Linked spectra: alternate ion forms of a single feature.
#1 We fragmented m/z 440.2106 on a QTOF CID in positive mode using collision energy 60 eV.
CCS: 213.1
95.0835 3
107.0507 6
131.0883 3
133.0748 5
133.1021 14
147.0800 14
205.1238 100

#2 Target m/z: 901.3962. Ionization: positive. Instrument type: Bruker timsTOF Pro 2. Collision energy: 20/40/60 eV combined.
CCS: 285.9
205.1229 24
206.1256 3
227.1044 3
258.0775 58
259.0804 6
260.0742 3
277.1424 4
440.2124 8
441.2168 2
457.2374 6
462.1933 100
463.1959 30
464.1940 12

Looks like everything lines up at 439.2033 from 440.2106 as [M+H]+, 439.2035 from 901.3962 as [2M+Na]+ neutral.
Q: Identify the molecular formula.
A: C22H33NO6S
Q: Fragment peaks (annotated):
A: from the [2M+Na]+ precursor, 462.1933 C22H33NNaO6S+; 277.1424 C16H21O4+; 258.0775 C9H17NNaO4S+; 227.1044 C13H16NaO2+; 205.1229 C13H17O2+
Q: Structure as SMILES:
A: O(C(=O)c1cc(C(C)C)cc(C(C)C)c1O)C(C)C(=O)N(CC)C1CCS(=O)(=O)C1
